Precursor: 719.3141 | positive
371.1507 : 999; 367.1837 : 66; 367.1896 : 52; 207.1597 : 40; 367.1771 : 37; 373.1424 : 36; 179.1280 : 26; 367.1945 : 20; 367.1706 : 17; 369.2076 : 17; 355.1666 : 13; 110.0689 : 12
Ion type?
[2M+Na]+
Composition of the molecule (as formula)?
C17H24N4O2S
DBE:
8
SMILES:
O=S(=O)(CCCN1CCCCC1Cn1cncn1)c1ccccc1
Instrument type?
Bruker timsTOF Pro 2
Collision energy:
60 eV
CCS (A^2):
265.6
